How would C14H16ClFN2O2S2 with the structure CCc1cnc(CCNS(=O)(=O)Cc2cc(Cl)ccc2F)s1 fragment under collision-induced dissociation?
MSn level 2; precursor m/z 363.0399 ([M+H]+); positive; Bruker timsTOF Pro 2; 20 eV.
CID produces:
strong (>30%): 128.054 143.007 [C7H5ClF+] 363.041 [C14H17ClFN2O2S2+]
medium (5-30%): 270.052 299.079
weak (<5%): 172.033 203.031
Ion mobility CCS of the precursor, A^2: 179.0
